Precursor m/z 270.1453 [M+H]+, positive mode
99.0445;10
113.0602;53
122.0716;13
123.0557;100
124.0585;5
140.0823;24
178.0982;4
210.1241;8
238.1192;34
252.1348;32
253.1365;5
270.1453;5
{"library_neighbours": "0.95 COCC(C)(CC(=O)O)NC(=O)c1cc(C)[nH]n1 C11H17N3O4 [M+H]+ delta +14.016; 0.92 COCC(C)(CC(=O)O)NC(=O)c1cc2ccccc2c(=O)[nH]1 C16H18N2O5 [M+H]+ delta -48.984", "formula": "C12H19N3O4", "name": "3-[(1,5-dimethyl-1H-pyrazol-3-yl)formamido]-4-methoxy-3-methylbutanoic acid", "smiles": "COCC(C)(CC(=O)O)NC(=O)c1cc(C)n(C)n1", "instrument": "Bruker timsTOF Pro 2", "collision_energy": "20 eV", "ccs": "160.6"}
